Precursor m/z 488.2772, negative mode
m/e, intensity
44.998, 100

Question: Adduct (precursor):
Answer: [M+HCOO]-
Question: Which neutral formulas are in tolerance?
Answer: C18H43ClN5O3P (-0.5 ppm), C22H38FN3O5 (-1.2 ppm), C25H37N3O4 (+1.3 ppm), C22H41ClF3NO2 (+2.7 ppm); 34 CHNOPSFCl formulas within 5 ppm
Question: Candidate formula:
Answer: C25H37N3O4
Question: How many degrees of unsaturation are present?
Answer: 9
Question: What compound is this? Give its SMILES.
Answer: CCOc1cc2c(cc1CNC(=O)N1CCC(CC(=O)NC3CCCC3)CC1)OC(C)C2
Question: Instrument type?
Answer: Orbitrap ID-X
Question: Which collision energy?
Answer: NCE 60%
